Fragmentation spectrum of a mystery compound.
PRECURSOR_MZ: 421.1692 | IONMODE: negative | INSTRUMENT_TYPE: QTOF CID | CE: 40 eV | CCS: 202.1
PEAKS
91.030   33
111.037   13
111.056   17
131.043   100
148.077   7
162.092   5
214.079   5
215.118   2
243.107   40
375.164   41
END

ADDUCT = [M+HCOO]-
FORMULA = C19H22F2N4O2
SMILES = Cn1cc(C(=O)NC2CCN(C(=O)CCc3ccccc3)C2)c(C(F)F)n1
